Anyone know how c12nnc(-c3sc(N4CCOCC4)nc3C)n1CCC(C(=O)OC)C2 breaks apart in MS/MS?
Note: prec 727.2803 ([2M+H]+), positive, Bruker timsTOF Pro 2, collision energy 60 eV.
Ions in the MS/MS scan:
364.144 100 C16H22N5O3S+
244.122 13
